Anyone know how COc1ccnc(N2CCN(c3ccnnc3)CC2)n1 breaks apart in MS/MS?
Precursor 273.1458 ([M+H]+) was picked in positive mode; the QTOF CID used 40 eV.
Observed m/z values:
94.0532:10 95.0607:6 109.0402:16 109.0766:5 122.0720:18 135.0432:5 137.0699:6 138.0670:8 150.1033:9 152.0826:10 163.0743:7 178.0983:100
Collision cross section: 166.2
